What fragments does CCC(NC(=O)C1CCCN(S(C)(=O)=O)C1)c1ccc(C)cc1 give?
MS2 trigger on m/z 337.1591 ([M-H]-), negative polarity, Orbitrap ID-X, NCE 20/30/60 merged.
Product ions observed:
337.1597 (71, C17H25N2O3S-), 259.1813 (100, C16H23N2O-), 230.1548 (48, C15H20NO-), 190.1235 (4, C12H16NO-), 162.0593 (3, C6H12NO2S-), 93.9965 (9, CH4NO2S-), 78.9855 (13, CH3O2S-), 63.9620 (9, O2S-)
